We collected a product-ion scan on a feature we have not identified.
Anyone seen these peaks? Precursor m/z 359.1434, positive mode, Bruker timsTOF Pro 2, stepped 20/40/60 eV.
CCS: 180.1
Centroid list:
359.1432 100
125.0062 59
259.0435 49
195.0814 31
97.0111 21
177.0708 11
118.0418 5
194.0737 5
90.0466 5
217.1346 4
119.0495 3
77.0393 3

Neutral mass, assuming [M+H]+: 359.1434 - 1.0073 = 358.1361 Da.
Accurate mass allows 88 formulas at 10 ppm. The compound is C19H22N2O3S (+2.8 ppm, 10 rings plus double bonds).
Peak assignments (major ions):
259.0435 C14H11O3S+, loss of C5H12N2
125.0062 C6H5OS+, loss of C13H18N2O2
118.0418 C8H6O+, loss of C11H17N2O2S
97.0111 C5H5S+, loss of C14H18N2O3
90.0466 C7H6+, loss of C12H17N2O3S
Explained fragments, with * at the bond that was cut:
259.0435 *C(=O)c1ccccc1CS(=O)(=O)c1ccccc1
118.0418 *Cc1ccccc1C(*)=O
90.0466 *Cc1ccccc1*
Formula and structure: C19H22N2O3S; c1cccc(S(=O)(=O)Cc2ccccc2C(=O)N2CCNC(C)C2)c1
